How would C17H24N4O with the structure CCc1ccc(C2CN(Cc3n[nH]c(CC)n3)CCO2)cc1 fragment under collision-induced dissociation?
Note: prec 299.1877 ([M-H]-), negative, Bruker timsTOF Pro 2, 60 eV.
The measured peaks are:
(94.0415, 19) = C4H4N3-; (95.0490, 13); (109.0645, 100); (122.0718, 5) = C6H8N3-; (144.0816, 4) = C10H10N-; (160.1119, 5) = C11H14N-
CCS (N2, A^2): 183.8
